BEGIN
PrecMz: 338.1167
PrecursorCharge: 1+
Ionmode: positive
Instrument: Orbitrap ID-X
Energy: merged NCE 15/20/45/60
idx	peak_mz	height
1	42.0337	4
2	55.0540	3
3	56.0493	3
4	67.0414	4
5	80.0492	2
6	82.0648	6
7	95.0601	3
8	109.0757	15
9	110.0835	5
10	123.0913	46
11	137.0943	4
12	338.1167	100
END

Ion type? [M+H]+. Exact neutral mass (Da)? 337.1096. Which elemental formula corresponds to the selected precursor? C15H20N3O4S+. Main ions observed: 137.0943 C7H11N3+, 123.0913 C7H11N2+, 110.0835 C6H10N2+, 109.0757 C6H9N2+, 42.0337 C2H4N+. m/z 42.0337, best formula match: C2H4N+. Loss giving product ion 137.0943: C8H9O4S. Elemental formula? C15H19N3O4S. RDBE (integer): 8. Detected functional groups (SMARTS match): ester, methoxy, sulfonamide, benzene ring, pyrazole. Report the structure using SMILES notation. COC(=O)c1ccc(S(=O)(=O)NCCc2cc(C)n(C)n2)cc1.
